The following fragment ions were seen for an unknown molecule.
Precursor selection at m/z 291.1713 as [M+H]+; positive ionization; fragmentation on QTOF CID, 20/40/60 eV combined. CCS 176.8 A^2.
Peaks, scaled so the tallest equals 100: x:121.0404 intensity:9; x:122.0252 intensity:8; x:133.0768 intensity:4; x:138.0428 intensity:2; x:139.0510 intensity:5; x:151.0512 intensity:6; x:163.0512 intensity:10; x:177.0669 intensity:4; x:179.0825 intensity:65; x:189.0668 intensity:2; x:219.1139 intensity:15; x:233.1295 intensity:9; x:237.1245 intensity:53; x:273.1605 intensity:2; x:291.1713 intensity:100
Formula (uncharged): C16H22N2O3
SMILES: CC1CN(c2ccc(C(=O)OC3CCC3)cn2)CC(C)O1
